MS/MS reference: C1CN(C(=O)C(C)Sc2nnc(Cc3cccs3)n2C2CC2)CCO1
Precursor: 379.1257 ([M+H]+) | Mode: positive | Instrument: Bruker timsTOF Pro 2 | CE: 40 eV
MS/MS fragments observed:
85.011 3 C4H5S+
86.060 6 C4H8NO+
88.076 5 C4H10NO+
97.011 31 C5H5S+
114.092 67 C6H12NO+
123.027 5
137.042 12
140.028 16 C5H6N3S+
165.048 14 C8H9N2S+
180.060 10 C8H10N3S+
198.017 4 C7H8N3S2+
222.016 5 C9H8N3S2+
238.047 4 C10H12N3S2+
264.063 100 C12H14N3S2+
266.059 12
292.058 66 C13H14N3OS2+
294.055 9
